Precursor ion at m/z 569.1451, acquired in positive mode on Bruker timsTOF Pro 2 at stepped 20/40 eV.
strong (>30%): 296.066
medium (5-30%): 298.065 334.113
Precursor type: [2M+Na]+
Neutral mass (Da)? 273.0768
Identify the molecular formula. C12H16ClNO4
Assigned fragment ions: 296.066 C12H16ClNNaO4+
